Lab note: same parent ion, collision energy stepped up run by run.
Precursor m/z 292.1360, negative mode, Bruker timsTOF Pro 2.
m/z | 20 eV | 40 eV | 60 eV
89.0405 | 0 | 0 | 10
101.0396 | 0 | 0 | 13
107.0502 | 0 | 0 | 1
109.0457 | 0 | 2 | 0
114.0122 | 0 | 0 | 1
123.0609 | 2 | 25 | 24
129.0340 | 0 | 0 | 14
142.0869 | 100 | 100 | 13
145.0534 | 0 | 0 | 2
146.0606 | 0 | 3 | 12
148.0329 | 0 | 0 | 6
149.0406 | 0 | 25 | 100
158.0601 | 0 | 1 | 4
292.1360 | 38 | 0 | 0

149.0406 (C9H6FO-) becomes the base peak at high energy, while 142.0869 (C7H12NO2-) holds that role at low energy.
1. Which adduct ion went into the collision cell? [M-H]-
2. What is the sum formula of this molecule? C16H20FNO3
3. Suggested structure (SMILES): Cc1ccc(F)c(CC(=O)N2CCC(CC(=O)O)CC2)c1
